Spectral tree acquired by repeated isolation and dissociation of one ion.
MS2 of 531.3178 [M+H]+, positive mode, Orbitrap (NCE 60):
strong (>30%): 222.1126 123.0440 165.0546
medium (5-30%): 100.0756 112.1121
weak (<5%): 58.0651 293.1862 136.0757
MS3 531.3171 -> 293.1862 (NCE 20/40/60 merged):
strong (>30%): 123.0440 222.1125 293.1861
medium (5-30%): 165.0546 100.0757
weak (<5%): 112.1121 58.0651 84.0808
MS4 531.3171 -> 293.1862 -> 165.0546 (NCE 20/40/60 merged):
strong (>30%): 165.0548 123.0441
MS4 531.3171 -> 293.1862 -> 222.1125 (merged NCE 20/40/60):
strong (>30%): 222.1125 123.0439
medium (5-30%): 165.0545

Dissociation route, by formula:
C28H43N4O6+ -(C12H18N2O3)-> C16H25N2O3+ -(C7H16N2)-> C9H9O3+
C28H43N4O6+ -(C12H18N2O3)-> C16H25N2O3+ -(C4H9N)-> C12H16NO3+
Give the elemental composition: C28H42N4O6. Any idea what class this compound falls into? Benzenoids > Phenols. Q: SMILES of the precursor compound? O=C(CCc1ccc(O)c(O)c1)NCCCNCCCCNCCCNC(=O)CCc1ccc(O)c(O)c1. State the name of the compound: Kukoamine A.
